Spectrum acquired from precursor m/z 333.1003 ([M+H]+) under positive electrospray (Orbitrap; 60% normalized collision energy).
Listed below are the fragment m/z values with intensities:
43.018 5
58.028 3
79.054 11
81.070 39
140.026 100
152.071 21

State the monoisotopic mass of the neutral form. 332.0928
Formulas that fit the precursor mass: C10H16F4N4O2S (0.0 ppm), C17H17ClN2O3 (+0.8 ppm), C13H10F2N8O (-4.6 ppm); 38 CHNOPSFCl formulas within 5 ppm
Top-ranked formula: C17H17ClN2O3
Structure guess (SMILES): CC(=O)N(CN1C(=O)C2CC=CCC2C1=O)c1cccc(Cl)c1
